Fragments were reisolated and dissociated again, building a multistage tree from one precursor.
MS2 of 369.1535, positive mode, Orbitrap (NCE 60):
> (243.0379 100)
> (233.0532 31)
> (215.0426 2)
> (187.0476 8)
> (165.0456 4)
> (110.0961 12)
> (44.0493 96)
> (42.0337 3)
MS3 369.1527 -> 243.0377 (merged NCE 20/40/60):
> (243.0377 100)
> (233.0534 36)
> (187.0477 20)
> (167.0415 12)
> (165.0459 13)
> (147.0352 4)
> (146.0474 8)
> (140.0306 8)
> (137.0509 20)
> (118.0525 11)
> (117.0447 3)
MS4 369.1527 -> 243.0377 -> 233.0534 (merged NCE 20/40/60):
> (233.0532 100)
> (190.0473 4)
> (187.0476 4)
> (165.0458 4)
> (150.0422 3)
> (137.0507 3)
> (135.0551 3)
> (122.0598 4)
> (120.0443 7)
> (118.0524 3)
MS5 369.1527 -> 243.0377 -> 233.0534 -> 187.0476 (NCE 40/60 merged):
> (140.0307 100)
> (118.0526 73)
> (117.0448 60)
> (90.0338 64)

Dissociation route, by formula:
C17H20F3N4O2+ -(C7H14N2)-> C10H6F3N2O2+
Question: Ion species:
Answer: [M+H]+
Question: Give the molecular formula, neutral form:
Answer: C17H19F3N4O2
Question: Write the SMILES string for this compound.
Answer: CN1CC=C(CNC(=O)c2ccc3c(c2)[nH]c(=O)n3CC(F)(F)F)CC1
